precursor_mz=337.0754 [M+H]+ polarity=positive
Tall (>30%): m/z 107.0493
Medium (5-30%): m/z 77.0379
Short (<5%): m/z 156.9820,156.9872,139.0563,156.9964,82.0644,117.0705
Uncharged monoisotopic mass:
336.0677
Possible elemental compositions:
C16H14ClFN2O3 (+1.3 ppm), C11H15Cl2FN6O (+3.8 ppm), C11H23Cl2O5P (+6.3 ppm); 106 CHNOPSFCl formulas within 10 ppm
Molecular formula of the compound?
C16H14ClFN2O3
Peak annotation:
107.0493 C7H7O+; 77.0379 C6H5+
Which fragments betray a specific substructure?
107.0493 = hydroxybenzyl; 77.0379 = phenyl
Functional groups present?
amide; benzene ring; aryl fluoride; aryl chloride
Give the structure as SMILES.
c1cc(OCC(N)=O)ccc1CNC(=O)c1cccc(F)c1Cl
Instrument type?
Bruker timsTOF Pro 2
Energy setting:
60 eV
Collision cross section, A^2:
177.4
